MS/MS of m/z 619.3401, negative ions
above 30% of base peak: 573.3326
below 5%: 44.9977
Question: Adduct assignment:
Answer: [M+HCOO]-
Question: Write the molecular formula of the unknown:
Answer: C36H42N6O
Question: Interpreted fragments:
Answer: 573.3326 C36H41N6O-
Question: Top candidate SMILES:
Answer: Cc1cn(CCN2CCN(c3ccccc3-c3cc(C#N)cc(C(=O)NCCCN4CCCC4)c3)CC2)c2ccccc12
Question: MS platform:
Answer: Orbitrap ID-X
Question: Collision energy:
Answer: NCE 20
